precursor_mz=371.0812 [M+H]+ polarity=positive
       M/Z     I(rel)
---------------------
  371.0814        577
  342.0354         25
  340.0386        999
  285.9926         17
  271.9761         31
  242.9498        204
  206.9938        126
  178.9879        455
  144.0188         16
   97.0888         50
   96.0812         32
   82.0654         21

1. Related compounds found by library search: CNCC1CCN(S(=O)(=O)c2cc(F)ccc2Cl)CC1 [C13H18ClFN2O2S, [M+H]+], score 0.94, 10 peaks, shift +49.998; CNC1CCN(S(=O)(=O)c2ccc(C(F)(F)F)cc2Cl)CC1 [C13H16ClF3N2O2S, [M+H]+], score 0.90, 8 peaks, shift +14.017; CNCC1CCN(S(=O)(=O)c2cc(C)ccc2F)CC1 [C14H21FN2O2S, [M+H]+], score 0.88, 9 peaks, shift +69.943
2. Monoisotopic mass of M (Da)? 370.0730
3. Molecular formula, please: C14H18ClF3N2O2S
4. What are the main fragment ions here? 340.0386 C13H14ClF3NO2S+, 242.9498 C7H3ClF3O2S+, 97.0888 C6H11N+
5. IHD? 5
6. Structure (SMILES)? CNCC1CCN(S(=O)(=O)c2ccc(Cl)c(C(F)(F)F)c2)CC1
7. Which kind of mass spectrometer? Bruker timsTOF Pro 2
8. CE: 20/40/60 eV combined
9. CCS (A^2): 181.0
